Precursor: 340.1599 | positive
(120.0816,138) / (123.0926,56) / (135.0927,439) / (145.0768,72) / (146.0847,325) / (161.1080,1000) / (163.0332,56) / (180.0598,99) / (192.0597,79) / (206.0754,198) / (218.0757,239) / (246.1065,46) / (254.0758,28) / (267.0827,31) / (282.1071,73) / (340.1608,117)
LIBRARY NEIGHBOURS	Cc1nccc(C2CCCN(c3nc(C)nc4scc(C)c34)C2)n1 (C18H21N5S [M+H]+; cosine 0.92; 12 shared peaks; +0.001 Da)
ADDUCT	[M+H]+
CANDIDATE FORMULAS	C19H27Cl2N (+1.7 ppm), C18H21N5S (+2.5 ppm), C14H26FNO5S (+3.1 ppm), C14H29NO4S2 (-3.5 ppm); 43 CHNOPSFCl formulas within 10 ppm
FORMULA	C18H21N5S
FRAGMENTS	161.1080 C10H13N2+; 146.0847 C9H10N2+; 135.0927 C8H11N2+
SMILES	Cc1nccc(C2CCCN(c3ncnc4sc(C)c(C)c34)C2)n1
INSTRUMENT	Bruker timsTOF Pro 2
COLLISION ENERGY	40 eV
CCS	176.9
